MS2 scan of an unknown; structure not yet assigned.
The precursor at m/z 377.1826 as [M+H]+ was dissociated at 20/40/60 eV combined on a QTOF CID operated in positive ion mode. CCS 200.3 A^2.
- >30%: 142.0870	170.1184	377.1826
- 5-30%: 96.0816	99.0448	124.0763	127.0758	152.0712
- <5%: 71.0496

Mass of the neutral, [M+H]+ basis: 377.1826 - 1.0073 = 376.1753 Da
83 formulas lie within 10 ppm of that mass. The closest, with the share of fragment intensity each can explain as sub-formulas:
C11H24N10O3S -0.1 ppm, 100%
C15H25FN4O6 -1.3 ppm, 100%
C18H24N4O5 +1.7 ppm, 100%
C16H29N2O6P -2.7 ppm, 100%
Tie-break: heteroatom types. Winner C18H24N4O5 (+1.7 ppm, RDBE 9); runner-up C11H24N10O3S needs more element kinds.
My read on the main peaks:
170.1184 C9H16NO2+, loss of C9H9N3O3
152.0712 C8H10NO2+, loss of C10H15N3O3
142.0870 C7H12NO2+, loss of C11H13N3O3
124.0763 C7H10NO+, loss of C11H15N3O4
99.0448 C5H7O2+, loss of C13H18N4O3
Annotation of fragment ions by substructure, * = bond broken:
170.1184 *CN1CCCC(C(=O)OCC)C1
152.0712 *C(=O)CN1CCCC(C(*)=O)C1
Annotation: CCOC(=O)C1CCCN(CC(=O)Nc2cc(C(N)=O)cc(C(N)=O)c2)C1, C18H24N4O5
